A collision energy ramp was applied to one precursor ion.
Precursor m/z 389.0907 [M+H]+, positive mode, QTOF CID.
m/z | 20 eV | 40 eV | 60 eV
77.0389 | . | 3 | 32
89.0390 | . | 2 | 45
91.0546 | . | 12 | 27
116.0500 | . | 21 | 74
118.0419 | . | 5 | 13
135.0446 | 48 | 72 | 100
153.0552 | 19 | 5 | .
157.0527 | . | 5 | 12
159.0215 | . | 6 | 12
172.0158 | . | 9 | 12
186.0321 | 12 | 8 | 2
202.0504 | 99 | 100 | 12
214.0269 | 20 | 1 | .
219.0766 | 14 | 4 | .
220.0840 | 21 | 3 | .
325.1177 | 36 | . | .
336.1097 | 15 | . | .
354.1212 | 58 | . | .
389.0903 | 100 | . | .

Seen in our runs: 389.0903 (C19H18ClN2O5+) tops the low-energy scan, 135.0446 (C8H7O2+) tops the high-energy scan.
1. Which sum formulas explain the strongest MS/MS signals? 354.1212 C19H18N2O5+, 336.1097 C19H16N2O4+, 325.1177 C18H17N2O4+, 220.0840 C11H12N2O3+, 219.0766 C11H11N2O3+, 214.0269 C9H9ClNO3+, 202.0504 C11H8NO3+, 186.0321 C8H9ClNO2+
2. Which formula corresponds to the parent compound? C19H17ClN2O5
3. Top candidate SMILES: c1(OC)ccccc1-c1cc(C(=O)Nc2cc(OC)c(OC)cc2Cl)no1
